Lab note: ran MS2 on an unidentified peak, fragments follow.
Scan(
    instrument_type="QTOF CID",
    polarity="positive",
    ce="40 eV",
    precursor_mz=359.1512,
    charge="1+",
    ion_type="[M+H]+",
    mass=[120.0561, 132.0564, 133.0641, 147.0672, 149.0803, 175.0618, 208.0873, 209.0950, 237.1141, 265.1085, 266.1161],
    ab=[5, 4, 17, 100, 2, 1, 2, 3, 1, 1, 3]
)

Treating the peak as [M+H]+ leaves a neutral of 359.1512 - 1.0073 = 358.1439 Da.
Formula: C21H18N4O2, +2.6 ppm, RDBE 15 (one of 76 candidates at 10 ppm).
Which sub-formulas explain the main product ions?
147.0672 C7H7N4+, loss of C14H12O2
133.0641 C9H9O+, loss of C12H10N4O
132.0564 C7H6N3+, loss of C14H13NO2
120.0561 C6H6N3+, loss of C15H13NO2
Matched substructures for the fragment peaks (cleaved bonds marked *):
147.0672 *NCc1nnc2ccccn12
132.0564 *Cc1nnc2ccccn12
120.0561 *c1nnc2ccccn12
The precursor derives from 2-phenoxy-2-phenyl-N-({[1,2,4]triazolo[4,3-a]pyridin-3-yl}methyl)acetamide (C21H18N4O2), SMILES c1(OC(C(=O)NCc2nnc3ccccn23)c2ccccc2)ccccc1.
